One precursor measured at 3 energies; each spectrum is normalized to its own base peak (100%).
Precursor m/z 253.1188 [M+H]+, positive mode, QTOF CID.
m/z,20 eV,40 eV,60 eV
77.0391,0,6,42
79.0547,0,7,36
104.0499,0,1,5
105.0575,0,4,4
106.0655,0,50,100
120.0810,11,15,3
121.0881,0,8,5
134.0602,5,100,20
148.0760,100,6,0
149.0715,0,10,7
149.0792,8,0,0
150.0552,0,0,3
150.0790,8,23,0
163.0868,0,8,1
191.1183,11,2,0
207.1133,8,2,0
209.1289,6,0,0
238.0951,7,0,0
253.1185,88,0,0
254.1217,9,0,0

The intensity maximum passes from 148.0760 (C9H10NO+) at low energy to 106.0655 (C7H8N+) at high energy.
Formula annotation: C12H16N2O4. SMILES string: CN(C)c1cccc(C(=O)NC(CO)C(=O)O)c1. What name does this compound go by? (2S)-2-{[3-(dimethylamino)phenyl]formamido}-3-hydroxypropanoic acid.
